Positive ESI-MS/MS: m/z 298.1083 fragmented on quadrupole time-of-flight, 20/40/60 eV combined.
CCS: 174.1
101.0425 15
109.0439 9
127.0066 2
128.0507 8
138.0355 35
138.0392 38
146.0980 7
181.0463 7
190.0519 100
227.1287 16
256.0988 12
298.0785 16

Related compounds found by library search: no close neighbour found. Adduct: [M+H]+. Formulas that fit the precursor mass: C17H15NO4 (+3.1 ppm), C9H16F5NO4 (+3.6 ppm), C12H24ClNOS2 (+7.5 ppm); 35 CHNOPSFCl formulas within 10 ppm. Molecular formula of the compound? C17H15NO4. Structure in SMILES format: CC(=O)Oc1cccc(N2C(=O)C3C4C=CC(C4)C3C2=O)c1.
